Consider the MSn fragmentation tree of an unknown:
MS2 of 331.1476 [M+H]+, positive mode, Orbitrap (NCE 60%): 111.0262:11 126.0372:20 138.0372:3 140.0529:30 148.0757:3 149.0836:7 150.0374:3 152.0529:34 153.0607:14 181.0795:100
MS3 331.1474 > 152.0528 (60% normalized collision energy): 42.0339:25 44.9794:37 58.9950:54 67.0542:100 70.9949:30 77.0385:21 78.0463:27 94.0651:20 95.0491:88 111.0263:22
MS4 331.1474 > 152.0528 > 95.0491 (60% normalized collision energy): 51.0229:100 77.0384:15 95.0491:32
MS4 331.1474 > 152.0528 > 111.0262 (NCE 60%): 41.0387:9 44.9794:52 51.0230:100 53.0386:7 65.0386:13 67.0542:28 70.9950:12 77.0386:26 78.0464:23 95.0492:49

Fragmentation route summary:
C18H23N2O2S+ -(C10H13NO2)-> C8H10NS+ -(C2H3N)-> C6H7S+
FORMULA	C18H22N2O2S
SMILES	Cc1cccc(OCC(=O)N(C)C2CCCc3nc(C)sc32)c1
